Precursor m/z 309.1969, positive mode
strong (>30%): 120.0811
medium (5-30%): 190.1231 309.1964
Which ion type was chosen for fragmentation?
[M+H]+
State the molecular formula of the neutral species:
C20H24N2O
Q: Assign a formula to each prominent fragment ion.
190.1231 C12H16NO+; 120.0811 C8H10N+
Which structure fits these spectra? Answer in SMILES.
CC(CNC(=O)C1(Cc2ccccc2)CCC1)c1ccncc1
Which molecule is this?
1-benzyl-N-[2-(pyridin-4-yl)propyl]cyclobutane-1-carboxamide
Instrument:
Bruker timsTOF Pro 2
Which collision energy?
20 eV
Collision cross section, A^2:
170.0
